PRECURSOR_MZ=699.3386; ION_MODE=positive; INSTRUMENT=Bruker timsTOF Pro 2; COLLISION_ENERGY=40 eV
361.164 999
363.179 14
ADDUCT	[2M+Na]+
FORMULA	C19H22N4O2
FRAGMENTS	361.164 C19H22N4NaO2+
